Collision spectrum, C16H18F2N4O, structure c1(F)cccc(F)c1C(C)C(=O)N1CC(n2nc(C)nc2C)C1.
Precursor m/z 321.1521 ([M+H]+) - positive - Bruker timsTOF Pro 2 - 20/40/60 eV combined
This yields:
mz: 75.024, int: 3
mz: 98.072, int: 36
mz: 101.039, int: 22
mz: 121.045, int: 21
mz: 124.088, int: 7
mz: 129.045, int: 3
mz: 136.088, int: 2
mz: 141.052, int: 65
mz: 153.114, int: 4
mz: 154.098, int: 12
mz: 224.089, int: 3
mz: 321.153, int: 100
